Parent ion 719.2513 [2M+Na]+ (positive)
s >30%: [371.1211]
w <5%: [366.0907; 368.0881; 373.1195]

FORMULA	C18H21FN2O2S
RDBE	9
INSTRUMENT	Bruker timsTOF Pro 2
COLLISION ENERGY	20/40/60 eV combined
CCS	250.6
